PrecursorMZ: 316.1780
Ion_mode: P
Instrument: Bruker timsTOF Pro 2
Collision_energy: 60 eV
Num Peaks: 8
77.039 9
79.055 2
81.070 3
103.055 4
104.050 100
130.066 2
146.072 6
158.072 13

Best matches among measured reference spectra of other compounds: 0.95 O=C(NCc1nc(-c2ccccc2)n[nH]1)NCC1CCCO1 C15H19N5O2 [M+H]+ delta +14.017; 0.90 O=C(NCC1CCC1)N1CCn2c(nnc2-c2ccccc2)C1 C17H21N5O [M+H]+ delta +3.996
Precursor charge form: [M+H]+
Formula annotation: C16H21N5O2
Identify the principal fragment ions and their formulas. 158.072 C9H8N3+, 104.050 C7H6N+, 77.039 C6H5+
Which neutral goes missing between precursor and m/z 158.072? C7H14N2O2
Library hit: 1-(4-hydroxycyclohexyl)-3-[(3-phenyl-1H-1,2,4-triazol-5-yl)methyl]urea
Structure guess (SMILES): O=C(NCc1nc(-c2ccccc2)n[nH]1)NC1CCC(O)CC1
